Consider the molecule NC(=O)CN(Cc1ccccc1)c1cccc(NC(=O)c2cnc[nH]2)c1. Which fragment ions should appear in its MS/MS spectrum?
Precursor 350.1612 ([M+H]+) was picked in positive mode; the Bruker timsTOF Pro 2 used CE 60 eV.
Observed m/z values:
#Mass|Relative intensity|Ion
91.0552|1000|C7H7+
93.0583|28|C6H7N+
95.0250|451|C4H3N2O+
106.0662|84|C7H8N+
120.0690|22|C7H8N2+
121.0768|174|C7H9N2+
133.0767|75|C8H9N2+
165.0706|33|C13H9+
194.0953|35|
211.1240|192|C14H15N2+
